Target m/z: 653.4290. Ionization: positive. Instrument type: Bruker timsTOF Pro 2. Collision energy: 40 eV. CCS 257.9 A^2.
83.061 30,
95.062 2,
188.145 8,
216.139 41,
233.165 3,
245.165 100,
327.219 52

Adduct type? [2M+H]+
Enter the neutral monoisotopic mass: 326.2107
Anyone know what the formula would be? C19H26N4O
Total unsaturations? 9
Structural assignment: Cc1n[nH]cc1CNC(=O)N1CCC(C)(C)C(c2ccccc2)C1
